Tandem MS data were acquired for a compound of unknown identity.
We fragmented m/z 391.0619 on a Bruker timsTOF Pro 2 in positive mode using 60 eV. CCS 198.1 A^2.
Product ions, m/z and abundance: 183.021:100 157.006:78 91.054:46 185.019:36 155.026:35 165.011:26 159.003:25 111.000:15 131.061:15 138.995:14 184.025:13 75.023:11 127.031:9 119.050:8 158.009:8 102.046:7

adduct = [M+H]+
formula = C19H16Cl2N2O3
groups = amide; nitrile; benzene ring; aryl chloride
smiles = CCN(C(=O)Cc1cc(Cl)c2c(c1)OCCO2)c1ccc(C#N)c(Cl)c1
